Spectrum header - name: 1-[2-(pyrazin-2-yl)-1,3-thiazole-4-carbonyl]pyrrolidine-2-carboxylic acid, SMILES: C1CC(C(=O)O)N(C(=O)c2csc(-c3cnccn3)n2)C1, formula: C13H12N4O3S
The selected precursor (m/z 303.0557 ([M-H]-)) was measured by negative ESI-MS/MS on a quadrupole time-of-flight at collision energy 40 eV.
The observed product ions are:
Product m/z	rel_int	Annotation
84.9766	0.03
149.0045	0.07
154.0332	1.00
179.0271	0.07	C8H7N2OS-
231.0711	0.14	C11H11N4S-
257.0149	0.02	C11H5N4O2S-
259.0577	0.03
259.0659	0.12	C12H11N4OS-
CCS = 238.5
